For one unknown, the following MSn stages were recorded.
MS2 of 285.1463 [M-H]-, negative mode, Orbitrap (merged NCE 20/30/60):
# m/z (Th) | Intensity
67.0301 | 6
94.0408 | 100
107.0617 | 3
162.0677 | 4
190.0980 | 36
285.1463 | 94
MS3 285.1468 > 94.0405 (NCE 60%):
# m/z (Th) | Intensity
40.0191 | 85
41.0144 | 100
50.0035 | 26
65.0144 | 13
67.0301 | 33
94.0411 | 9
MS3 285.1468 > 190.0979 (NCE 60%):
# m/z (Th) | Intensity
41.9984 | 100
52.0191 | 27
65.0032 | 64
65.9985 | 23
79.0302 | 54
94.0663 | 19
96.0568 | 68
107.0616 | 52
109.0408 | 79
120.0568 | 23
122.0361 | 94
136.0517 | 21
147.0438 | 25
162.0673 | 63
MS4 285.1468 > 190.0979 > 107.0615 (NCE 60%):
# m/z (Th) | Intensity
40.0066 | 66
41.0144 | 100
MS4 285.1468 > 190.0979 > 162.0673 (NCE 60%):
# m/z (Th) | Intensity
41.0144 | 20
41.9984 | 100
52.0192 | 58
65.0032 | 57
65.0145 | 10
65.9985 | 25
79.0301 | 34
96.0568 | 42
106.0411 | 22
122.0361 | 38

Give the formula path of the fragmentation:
C14H17N6O- -(C10H13N3O)-> C4H4N3-
C14H17N6O- -(C4H5N3)-> C10H12N3O- -(C4H5NO)-> C6H7N2-
C14H17N6O- -(C4H5N3)-> C10H12N3O- -(C2H4)-> C8H8N3O-
{"formula": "C14H18N6O", "smiles": "Cc1cc(=O)[nH]c(N2CCCC(Nc3cnccn3)C2)n1"}
